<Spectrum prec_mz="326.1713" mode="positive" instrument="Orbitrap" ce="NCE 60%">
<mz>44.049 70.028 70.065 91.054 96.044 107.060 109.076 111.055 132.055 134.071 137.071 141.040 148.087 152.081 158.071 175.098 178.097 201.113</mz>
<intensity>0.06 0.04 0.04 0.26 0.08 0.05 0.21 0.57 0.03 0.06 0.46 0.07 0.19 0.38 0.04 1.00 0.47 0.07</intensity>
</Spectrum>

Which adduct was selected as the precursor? [M+H]+. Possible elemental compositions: C21H21F2N (-0.6 ppm), C15H29ClFNOS (-0.7 ppm), C8H20F5N7O (-2.8 ppm), C16H19N7O (-3.3 ppm); 17 CHNOPSFCl formulas within 5 ppm. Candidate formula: C16H19N7O. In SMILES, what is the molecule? COc1cc(N2CCN(c3ncnc4cc(C)[nH]c34)CC2)ncn1.
